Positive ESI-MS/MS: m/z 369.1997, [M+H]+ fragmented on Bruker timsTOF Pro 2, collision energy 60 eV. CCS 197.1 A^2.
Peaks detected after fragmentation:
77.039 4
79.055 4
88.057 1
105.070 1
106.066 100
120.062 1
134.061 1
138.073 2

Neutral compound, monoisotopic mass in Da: 368.1911
Formula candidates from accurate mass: C14H32N4O3S2 (+2.3 ppm), C19H26F2N2O3 (+3.5 ppm), C19H26F6 (-3.9 ppm), C27H25F (-4.4 ppm); 53 CHNOPSFCl formulas within 10 ppm
Which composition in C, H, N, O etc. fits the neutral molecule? C19H26F2N2O3
Predicted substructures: amide, benzene ring
Structure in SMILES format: CC(C)(C)CC(=O)Nc1ccc(CC(=O)N2CCOCC(F)(F)C2)cc1
